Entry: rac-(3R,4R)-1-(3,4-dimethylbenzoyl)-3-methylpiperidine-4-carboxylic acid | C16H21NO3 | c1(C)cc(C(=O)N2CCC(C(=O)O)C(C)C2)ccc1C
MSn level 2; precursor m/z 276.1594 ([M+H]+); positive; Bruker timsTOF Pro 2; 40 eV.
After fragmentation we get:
133.0652 Th / 100 = C9H9O+, 105.0702 Th / 63 = C8H9+, 103.0546 Th / 6 = C8H7+, 79.0545 Th / 6 = C6H7+, 77.0386 Th / 6 = C6H5+
Ion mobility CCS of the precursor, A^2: 166.6
